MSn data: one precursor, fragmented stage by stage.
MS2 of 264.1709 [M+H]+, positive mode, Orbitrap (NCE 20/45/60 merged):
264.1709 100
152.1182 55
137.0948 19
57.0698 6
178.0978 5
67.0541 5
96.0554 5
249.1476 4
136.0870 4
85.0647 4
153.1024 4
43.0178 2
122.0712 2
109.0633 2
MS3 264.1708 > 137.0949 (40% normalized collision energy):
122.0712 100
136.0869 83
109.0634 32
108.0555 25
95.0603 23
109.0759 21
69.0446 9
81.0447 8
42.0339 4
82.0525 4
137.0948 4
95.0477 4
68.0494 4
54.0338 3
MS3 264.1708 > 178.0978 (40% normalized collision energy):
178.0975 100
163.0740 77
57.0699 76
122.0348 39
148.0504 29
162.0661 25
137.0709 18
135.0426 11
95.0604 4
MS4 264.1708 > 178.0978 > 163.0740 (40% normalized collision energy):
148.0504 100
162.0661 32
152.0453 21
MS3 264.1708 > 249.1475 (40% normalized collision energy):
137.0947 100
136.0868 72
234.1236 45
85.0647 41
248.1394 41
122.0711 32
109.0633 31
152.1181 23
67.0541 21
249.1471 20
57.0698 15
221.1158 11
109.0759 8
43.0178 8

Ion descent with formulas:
C14H22N3O2+ -(C7H11O2)-> C7H11N3+
C14H22N3O2+ -(C5H10O)-> C9H12N3O+ -(CH3)-> C8H9N3O+
C14H22N3O2+ -(CH3)-> C13H19N3O2+
1. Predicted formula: C14H21N3O2
2. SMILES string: CC(C)(C)c1ncc(NC(=O)C2CCOCC2)cn1
